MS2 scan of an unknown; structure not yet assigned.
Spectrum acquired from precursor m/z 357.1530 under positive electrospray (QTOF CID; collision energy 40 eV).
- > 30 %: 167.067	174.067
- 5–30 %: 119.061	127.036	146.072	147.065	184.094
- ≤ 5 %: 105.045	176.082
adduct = [M+H]+
formula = C19H18F2N4O
smiles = Cc1cc2ncc(C(=O)N3CC(Cc4ccc(F)c(F)c4)C3)c(C)n2n1
